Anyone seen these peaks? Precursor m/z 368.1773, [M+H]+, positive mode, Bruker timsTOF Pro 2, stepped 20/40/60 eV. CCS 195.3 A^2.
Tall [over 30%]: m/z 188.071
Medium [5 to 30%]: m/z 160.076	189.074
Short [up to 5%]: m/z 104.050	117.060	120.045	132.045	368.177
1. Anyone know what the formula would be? C21H22FN3O2
2. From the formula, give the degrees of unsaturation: 12
3. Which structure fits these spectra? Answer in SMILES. O=C(c1ccc(N2CCCC2=O)cc1)N1CCN(c2ccccc2F)CC1
4. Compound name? 1-{4-[4-(2-fluorophenyl)piperazine-1-carbonyl]phenyl}pyrrolidin-2-one
